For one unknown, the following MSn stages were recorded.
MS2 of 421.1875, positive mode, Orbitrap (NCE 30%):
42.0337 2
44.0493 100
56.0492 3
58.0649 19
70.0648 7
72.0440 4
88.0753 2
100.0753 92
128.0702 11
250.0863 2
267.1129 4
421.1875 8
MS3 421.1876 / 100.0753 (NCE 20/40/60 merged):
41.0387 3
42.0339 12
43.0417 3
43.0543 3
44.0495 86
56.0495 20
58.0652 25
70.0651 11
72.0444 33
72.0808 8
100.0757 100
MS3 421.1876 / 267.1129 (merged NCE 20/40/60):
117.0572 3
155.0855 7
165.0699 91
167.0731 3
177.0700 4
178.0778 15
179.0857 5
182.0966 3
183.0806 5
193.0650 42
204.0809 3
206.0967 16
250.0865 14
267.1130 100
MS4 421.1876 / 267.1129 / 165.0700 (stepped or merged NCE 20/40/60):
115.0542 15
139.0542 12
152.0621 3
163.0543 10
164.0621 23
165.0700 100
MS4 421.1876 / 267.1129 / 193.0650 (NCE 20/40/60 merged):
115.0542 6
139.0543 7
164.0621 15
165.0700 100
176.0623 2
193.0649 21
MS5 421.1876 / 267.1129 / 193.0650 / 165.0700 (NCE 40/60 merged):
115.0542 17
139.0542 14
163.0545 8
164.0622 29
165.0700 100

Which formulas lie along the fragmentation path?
C23H25N4O4+, minus C18H15N3O3 gives C5H10NO+
C23H25N4O4+, minus C7H10N2O2 gives C16H15N2O2+
1. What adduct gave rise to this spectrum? [M+H]+
2. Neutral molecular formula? C23H24N4O4
3. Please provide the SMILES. O1CCCNCC1C(=O)NC(C#N)Cc1ccc(-c2ccc3oc(=O)n(C)c3c2)cc1
4. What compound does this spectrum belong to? brensocatib
